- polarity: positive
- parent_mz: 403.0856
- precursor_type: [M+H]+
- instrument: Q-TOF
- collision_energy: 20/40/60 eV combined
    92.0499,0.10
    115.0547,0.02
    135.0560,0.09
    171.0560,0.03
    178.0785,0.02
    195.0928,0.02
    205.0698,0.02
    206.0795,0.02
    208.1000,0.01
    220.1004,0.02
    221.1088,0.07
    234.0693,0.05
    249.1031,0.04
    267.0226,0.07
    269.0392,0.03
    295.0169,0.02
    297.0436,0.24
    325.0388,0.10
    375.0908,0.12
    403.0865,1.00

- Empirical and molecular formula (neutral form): C23H15ClN2O3
- Key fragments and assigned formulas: 375.0908 C22H16ClN2O2+, 297.0436 C16H10ClN2O2+, 267.0226 C16H8ClO2+, 135.0560 C7H7N2O+, 92.0499 C6H6N+
- What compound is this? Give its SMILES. Cc1ccnc(N2C(=O)c3oc4ccc(Cl)cc4c(=O)c3C2c2ccccc2)c1
